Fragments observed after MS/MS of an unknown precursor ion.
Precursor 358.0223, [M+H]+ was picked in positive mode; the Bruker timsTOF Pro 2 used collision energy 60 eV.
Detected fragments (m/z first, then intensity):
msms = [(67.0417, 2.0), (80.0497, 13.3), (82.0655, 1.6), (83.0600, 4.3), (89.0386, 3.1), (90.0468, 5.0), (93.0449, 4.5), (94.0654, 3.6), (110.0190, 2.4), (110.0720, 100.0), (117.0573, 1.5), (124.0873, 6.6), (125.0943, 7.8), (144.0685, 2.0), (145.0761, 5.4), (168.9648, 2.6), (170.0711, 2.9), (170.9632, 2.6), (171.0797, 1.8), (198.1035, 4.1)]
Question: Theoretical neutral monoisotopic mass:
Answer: 357.0147
Question: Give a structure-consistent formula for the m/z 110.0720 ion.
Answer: C5H8N3+
Question: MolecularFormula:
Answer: C13H16BrN3O2S
Question: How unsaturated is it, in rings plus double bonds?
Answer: 7
Question: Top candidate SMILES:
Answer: Cc1cc(Br)ccc1S(=O)(=O)Nc1cc(C(C)C)n[nH]1
